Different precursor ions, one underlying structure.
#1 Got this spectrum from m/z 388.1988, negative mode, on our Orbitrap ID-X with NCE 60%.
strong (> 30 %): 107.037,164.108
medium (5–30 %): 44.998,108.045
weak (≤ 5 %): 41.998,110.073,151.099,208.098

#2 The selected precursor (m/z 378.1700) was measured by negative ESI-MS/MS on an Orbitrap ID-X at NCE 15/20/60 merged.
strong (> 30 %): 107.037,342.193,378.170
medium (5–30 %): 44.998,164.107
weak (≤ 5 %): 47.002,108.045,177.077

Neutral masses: 343.2006 from 388.1988 as [M+HCOO]-; 343.2006 from 378.1700 as [M+Cl]-.
formula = C18H25N5O2
fragments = from the [M+Cl]- precursor, 342.193 C18H24N5O2-, 164.107 C10H14NO-
smiles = Cc1nc2n(n1)CC(NC(=O)Nc1cccc(OCC(C)C)c1)CC2
